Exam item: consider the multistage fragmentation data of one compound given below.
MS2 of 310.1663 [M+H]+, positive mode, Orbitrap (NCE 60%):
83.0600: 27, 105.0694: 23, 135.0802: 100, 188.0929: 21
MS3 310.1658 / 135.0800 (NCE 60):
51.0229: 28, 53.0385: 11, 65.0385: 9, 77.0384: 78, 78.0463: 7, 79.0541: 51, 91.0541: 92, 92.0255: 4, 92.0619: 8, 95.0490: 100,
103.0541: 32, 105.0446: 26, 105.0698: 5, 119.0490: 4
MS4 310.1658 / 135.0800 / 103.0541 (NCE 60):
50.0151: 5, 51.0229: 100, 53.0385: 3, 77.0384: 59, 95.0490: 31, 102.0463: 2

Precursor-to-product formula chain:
C17H20N5O+, minus C8H9N5 gives C9H11O+, minus CH4O gives C8H7+
Question: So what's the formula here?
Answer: C17H19N5O
Question: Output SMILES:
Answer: COc1cccc(CCNc2cc(-n3ccnc3C)ncn2)c1
